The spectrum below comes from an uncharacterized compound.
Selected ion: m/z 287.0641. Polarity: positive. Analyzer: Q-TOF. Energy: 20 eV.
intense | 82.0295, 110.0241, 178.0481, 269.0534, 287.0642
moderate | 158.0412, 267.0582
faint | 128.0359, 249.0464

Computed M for [M+H]+: 287.0641 - 1.0073 = 286.0568
Elemental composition C12H9F3N2O3 (+1.0 ppm, RDBE 8), picked from 46 formulas within 10 ppm.
Here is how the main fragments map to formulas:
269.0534 C12H8F3N2O2+, loss of water (H2O)
267.0582 C12H9F2N2O3+, loss of hydrogen fluoride (FH)
178.0481 C7H7F3NO+, loss of C5H3NO2
158.0412 C7H6F2NO+, loss of C5H4FNO2
110.0241 C5H4NO2+, loss of C7H6F3NO
The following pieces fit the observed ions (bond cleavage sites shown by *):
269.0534 *c1ccc(NC(=O)Cc2ccon2)cc1C(F)(F)F
178.0481 *Nc1ccc(O)c(C(F)(F)F)c1
110.0241 *C(=O)Cc1ccon1
The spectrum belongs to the C12H9F3N2O3 compound O=C(Cc1ccon1)Nc1ccc(O)c(C(F)(F)F)c1.
